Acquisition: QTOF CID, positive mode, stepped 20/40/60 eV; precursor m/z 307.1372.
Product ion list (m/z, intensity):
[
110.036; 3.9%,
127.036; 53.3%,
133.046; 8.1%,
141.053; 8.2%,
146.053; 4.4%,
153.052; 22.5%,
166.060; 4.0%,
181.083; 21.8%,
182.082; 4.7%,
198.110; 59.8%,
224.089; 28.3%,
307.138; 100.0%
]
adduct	[M+H]+
formula	C15H16F2N4O
smiles	O=C(Nc1cn[nH]c1)N1CCC(c2ccc(F)c(F)c2)CC1
name	4-(3,4-difluorophenyl)-N-(1H-pyrazol-4-yl)piperidine-1-carboxamide
